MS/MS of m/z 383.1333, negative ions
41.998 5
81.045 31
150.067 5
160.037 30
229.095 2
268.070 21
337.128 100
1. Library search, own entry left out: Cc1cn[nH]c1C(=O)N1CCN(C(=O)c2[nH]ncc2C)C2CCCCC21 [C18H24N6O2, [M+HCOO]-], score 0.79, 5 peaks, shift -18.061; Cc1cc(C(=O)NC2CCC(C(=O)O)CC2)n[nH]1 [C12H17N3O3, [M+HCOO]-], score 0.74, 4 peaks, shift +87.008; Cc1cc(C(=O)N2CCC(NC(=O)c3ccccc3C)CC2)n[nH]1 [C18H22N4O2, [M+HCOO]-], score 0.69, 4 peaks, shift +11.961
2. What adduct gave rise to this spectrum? [M+HCOO]-
3. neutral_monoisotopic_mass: 338.1354
4. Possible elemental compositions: C16H17F3N4O (-1.0 ppm), C19H16F2N4 (+2.3 ppm), C11H15FN10O2 (-3.7 ppm); 28 CHNOPSFCl formulas within 5 ppm
5. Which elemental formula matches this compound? C16H17F3N4O
6. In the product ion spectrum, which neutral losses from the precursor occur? CH2O2 (formic acid from the adduct) to 337.128
7. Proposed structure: c1(C(=O)N2CCN(c3cccc(C(F)(F)F)c3)CC2)cnc(C)[nH]1
8. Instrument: Orbitrap ID-X, MSn scans merged into one pseudo-MS2
9. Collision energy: NCE 15/20/40/60 merged
